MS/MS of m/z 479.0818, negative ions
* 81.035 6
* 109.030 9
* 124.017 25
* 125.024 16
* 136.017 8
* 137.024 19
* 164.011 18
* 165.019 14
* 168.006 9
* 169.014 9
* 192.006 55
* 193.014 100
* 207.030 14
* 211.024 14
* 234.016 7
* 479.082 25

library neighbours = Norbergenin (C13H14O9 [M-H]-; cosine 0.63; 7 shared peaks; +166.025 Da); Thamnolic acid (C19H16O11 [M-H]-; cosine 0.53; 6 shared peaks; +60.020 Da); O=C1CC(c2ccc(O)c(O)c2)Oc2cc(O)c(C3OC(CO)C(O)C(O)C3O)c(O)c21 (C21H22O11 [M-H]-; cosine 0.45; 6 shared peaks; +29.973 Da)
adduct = [M-H]-
formula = C21H20O13
fragments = 193.014 C9H5O5-; 192.006 C9H4O5-; 164.011 C8H4O4-; 137.024 C7H5O3-; 124.017 C6H4O3-
diagnostic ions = 169.014 = gallate
class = Benzenoids > Benzene and substituted derivatives
np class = Shikimates and Phenylpropanoids > Coumarins
smiles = COc1c(O)cc2c(c1O)C1OC(COC(=O)c3cc(O)c(O)c(O)c3)C(O)C(O)C1OC2=O
name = 11-o-Galloylbergenin
reported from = Peltophorum africanum, Mallotus japonicus, Lotus japonicus, Lotus corniculatus and 3 more
instrument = Orbitrap ID-X, MSn scans merged into one pseudo-MS2
collision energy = NCE 20/40/45/60 merged
